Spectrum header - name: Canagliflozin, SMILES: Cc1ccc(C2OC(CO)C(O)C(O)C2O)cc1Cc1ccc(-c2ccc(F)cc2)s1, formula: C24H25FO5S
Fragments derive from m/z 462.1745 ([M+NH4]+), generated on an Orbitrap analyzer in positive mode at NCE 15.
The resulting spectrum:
{"peaks": {"147.080": 44,"191.033": 98,"231.102": 20,"249.112": 100,"267.123": 91,"325.107": 28,"349.106": 22,"462.175": 13}}
